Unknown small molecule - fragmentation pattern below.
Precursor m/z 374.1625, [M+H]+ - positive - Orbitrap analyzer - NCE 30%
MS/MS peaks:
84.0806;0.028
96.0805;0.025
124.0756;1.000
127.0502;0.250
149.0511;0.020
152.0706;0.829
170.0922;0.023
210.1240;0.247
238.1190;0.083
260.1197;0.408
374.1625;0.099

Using [M+H]+, the arithmetic 374.1625 - 1.0073 gives 373.1552 Da for M.
formula_candidates=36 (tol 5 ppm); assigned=C18H20FN5O3; error=+0.6 ppm; rdbe=11
Annotated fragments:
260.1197 C14H15FN3O+, loss of C4H6N2O2
210.1240 C10H16N3O2+, loss of C8H5FN2O
152.0706 C8H10NO2+, loss of C10H11FN4O
127.0502 C5H7N2O2+, loss of C13H14FN3O
124.0756 C7H10NO+, loss of C11H11FN4O2
For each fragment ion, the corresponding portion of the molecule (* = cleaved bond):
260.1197 *CN1CCCC(c2nc(-c3ccc(F)cc3)no2)C1
210.1240 *C1CCCN(CC(=O)N2CCNC2=O)C1
127.0502 *CC(=O)N1CCNC1=O
124.0756 *C(=O)CN1CCCC(*)C1
The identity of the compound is O=C(CN1CCCC(c2nc(-c3ccc(F)cc3)no2)C1)N1CCNC1=O, formula C18H20FN5O3.
